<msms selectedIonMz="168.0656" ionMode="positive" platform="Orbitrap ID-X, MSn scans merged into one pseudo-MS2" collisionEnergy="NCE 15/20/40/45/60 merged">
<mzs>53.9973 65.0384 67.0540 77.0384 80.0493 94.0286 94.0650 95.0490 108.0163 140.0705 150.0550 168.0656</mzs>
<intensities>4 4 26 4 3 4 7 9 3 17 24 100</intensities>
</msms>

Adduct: [M+H]+. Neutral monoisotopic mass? 167.0582. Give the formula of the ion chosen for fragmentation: C8H10NO3+. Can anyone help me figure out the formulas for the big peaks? 150.0550 C8H8NO2+; 140.0705 C7H10NO2+; 94.0650 C6H8N+. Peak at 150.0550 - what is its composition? C8H8NO2+. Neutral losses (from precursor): H2O (water) to 150.0550; CO (carbon monoxide) to 140.0705. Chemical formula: C8H9NO3. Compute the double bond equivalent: 5. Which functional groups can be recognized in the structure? carboxylic acid; pyridine. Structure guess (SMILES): CCc1c[nH]c(=O)c(C(=O)O)c1.
